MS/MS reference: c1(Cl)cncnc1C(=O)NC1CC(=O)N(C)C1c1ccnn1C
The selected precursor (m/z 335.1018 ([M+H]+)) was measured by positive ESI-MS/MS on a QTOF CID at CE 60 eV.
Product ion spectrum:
strong [> 30 %]	83.061 85.980 95.061 112.991 115.006 119.061 120.062 134.048 135.055 162.067
medium [5–30 %]	92.050 107.060 121.040 133.040 134.071
CCS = 180.4
